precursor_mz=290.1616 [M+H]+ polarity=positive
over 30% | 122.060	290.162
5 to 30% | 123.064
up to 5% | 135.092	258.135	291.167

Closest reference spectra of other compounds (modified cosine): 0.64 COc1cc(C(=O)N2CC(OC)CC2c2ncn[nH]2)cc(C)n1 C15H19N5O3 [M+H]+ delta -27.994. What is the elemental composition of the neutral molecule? C14H19N5O2. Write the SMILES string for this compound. COc1ccc(CN2CCOC(c3nncn3C)C2)cn1. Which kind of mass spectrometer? Bruker timsTOF Pro 2. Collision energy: 20 eV. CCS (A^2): 166.8.
